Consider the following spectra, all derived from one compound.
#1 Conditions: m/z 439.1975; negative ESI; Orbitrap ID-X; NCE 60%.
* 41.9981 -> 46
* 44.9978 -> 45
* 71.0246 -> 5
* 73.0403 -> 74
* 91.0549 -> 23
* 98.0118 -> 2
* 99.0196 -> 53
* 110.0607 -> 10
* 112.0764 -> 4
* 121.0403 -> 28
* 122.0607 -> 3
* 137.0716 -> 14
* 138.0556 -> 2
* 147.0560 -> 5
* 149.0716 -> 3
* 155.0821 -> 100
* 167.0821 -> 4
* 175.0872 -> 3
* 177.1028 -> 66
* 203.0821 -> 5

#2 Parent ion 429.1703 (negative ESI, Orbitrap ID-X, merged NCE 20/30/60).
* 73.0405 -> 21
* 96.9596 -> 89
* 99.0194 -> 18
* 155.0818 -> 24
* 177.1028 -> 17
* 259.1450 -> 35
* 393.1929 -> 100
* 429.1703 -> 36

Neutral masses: 394.1993 from 439.1975 as [M+HCOO]-; 394.2009 from 429.1703 as [M+Cl]-.
Give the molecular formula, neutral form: C22H26N4O3. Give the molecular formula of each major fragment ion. from the [M+HCOO]- precursor, 177.1028 C10H13N2O-, 155.0821 C7H11N2O2-, 99.0196 C3H3N2O2-, 73.0403 C2H5N2O-, 41.9981 CNO-. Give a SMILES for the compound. C1CC(C(=O)NCC(=O)NCCc2ccccc2)CN(C(=O)c2ccncc2)C1.
